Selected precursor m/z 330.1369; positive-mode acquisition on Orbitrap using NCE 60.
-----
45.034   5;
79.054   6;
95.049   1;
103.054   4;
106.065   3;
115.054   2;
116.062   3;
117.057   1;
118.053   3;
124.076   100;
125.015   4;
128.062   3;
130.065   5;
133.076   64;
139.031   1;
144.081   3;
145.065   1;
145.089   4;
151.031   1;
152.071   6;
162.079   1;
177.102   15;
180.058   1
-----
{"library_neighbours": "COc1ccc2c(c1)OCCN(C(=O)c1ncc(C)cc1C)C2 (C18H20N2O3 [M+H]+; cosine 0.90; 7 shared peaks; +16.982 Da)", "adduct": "[M+H]+", "formula": "C18H20ClN3O", "smiles": "CCc1ccnc(C(=O)N2CCNC(c3ccc(Cl)cc3)C2)c1"}
